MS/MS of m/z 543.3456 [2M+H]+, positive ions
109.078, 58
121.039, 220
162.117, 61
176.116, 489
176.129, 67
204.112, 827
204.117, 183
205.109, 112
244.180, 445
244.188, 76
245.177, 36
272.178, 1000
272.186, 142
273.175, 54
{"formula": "C16H21N3O", "precursor_ion": "C32H43N6O2+", "fragments": "272.178 C16H22N3O+, 244.180 C15H22N3+, 204.112 C11H14N3O+, 176.116 C10H14N3+, 121.039 C6H5N2O+", "smiles": "O=C(c1ccnc(NC2CCCC2)c1)N1CC2CC1C2", "instrument": "Bruker timsTOF Pro 2", "collision_energy": "60 eV", "ccs": "247.2"}
